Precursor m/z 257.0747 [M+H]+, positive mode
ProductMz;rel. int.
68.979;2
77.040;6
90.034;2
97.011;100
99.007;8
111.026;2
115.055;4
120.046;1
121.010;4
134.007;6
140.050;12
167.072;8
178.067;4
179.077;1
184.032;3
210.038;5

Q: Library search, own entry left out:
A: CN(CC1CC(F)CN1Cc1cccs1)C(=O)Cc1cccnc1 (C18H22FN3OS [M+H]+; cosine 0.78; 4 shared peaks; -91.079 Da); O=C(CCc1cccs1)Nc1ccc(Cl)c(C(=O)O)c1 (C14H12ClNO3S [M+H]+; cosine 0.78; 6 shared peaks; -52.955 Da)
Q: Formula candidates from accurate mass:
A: C9H15F2O4P (-0.7 ppm), C14H12N2OS (+1.5 ppm), C8H14F2N2O3S (-7.4 ppm); 26 CHNOPSFCl formulas within 10 ppm
Q: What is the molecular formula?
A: C14H12N2OS
Q: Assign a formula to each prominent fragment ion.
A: 210.038 C13H8NS+; 134.007 C7H4NS+; 121.010 C7H5S+; 97.011 C5H5S+; 77.040 C6H5+
Q: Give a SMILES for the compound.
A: N#Cc1ccccc1NC(=O)CCc1ccsc1
Q: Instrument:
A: Bruker timsTOF Pro 2
Q: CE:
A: 60 eV
Q: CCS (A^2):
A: 152.4
